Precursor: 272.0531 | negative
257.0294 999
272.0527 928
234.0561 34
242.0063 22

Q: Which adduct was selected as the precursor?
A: [M-H]-
Q: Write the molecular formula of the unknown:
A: C12H10F3NO3
Q: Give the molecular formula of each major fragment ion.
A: 257.0294 C11H6F3NO3-, 234.0561 C12H9FNO3-
Q: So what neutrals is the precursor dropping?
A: CH3 (a methyl radical) to 257.0294
Q: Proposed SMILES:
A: COc1cc2[nH]c(=O)cc(C(F)(F)F)c2cc1OC
Q: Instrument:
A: Orbitrap ID-X
Q: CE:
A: 20% (normalized)
